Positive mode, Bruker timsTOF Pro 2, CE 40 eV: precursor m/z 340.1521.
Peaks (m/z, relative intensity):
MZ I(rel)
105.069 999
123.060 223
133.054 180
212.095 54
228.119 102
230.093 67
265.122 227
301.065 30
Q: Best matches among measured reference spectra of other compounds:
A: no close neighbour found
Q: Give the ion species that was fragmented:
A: [M+Na]+
Q: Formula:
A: C18H23NO4
Q: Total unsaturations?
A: 8
Q: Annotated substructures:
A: carboxylic acid; amide; benzene ring; morpholine
Q: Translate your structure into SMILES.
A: CC1(C(=O)O)CN(C(=O)c2cccc3c2CCCCC3)CCO1
